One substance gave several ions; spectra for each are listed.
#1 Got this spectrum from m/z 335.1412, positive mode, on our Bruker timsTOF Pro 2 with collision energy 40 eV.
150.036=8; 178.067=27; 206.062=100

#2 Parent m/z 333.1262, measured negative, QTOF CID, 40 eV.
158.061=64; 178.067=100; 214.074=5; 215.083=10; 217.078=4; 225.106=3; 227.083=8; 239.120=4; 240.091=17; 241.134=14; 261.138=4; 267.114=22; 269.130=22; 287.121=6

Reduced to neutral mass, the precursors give 334.1339 from 335.1412 as [M+H]+; 334.1335 from 333.1262 as [M-H]-.
1. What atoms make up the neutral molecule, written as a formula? C17H19FN2O4
2. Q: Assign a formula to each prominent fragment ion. from the [M-H]- precursor, 267.114 C16H15N2O2-; 241.134 C15H17N2O-; 240.091 C14H12N2O2-; 178.067 C10H9FNO-; 158.061 C10H8NO-
3. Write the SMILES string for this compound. O=C(O)C1CCCCN1C(=O)c1cc(N2CCCC2=O)ccc1F
